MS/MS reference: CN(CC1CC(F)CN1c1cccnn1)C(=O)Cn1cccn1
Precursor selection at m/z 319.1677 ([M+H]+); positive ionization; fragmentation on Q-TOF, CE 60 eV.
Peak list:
80.050 14
81.046 28
96.081 9 C6H10N+
120.056 10 C6H6N3+
132.059 16
133.077 7 C8H9N2+
160.088 100
180.094 42 C9H11FN3+
Collision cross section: 167.1
